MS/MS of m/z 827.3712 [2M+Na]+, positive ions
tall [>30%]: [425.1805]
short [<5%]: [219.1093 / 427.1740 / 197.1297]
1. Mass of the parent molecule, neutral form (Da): 402.1903
2. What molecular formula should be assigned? C20H26N4O5
3. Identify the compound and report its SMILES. c1(CN2CCN(C(=O)C3CCCO3)CC2)nc(COc2ccc(OC)cc2)no1
4. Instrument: Bruker timsTOF Pro 2
5. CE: 40 eV
6. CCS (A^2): 274.1
